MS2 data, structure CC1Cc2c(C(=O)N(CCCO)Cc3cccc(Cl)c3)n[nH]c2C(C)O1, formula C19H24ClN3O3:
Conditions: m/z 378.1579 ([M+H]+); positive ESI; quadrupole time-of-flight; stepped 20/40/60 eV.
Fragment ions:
mz,intensity
89.039,66
99.000,34
125.016,999
135.056,204
177.067,52
179.082,374
182.074,59
200.084,52
236.140,256
252.136,53
259.064,45
277.111,115
303.090,31
334.132,35
360.148,30
378.158,745
CCS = 193.9
